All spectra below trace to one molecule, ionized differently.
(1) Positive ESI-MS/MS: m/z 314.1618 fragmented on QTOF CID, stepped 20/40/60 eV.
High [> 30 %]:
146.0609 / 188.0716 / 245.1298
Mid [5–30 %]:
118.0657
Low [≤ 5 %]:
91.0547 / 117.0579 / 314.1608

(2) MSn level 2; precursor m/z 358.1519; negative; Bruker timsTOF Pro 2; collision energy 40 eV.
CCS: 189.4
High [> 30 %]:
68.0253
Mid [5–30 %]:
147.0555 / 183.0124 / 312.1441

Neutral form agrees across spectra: 313.1545 from 314.1618 as [M+H]+, 313.1537 from 358.1519 as [M+HCOO]-.
- Molecular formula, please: C16H19N5O2
- Determine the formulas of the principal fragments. from the [M+HCOO]- precursor, 312.1441 C16H18N5O2-, 147.0555 C8H7N2O-, 68.0253 C2H2N3-
- Any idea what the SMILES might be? CC(=O)N1CCc2cc(C(=O)NCCCn3cncn3)ccc21
- Name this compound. 1-acetyl-N-[3-(1H-1,2,4-triazol-1-yl)propyl]-2,3-dihydro-1H-indole-5-carboxamide
